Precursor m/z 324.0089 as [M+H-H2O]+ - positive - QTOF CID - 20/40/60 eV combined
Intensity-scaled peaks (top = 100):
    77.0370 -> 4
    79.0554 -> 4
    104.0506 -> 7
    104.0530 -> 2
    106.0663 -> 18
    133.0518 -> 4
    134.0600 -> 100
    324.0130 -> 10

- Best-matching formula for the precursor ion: C14H11ClNO4S+
- Peak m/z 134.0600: C8H8NO+
- What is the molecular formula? C14H12ClNO5S
- Substructures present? carboxylic acid, phenol, aniline nitrogen, sulfonamide, benzene ring, aryl chloride
- Tentative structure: Cc1cc(NS(=O)(=O)c2cccc(Cl)c2O)ccc1C(=O)O
- What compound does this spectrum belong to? 4-(3-chloro-2-hydroxybenzenesulfonamido)-2-methylbenzoic acid
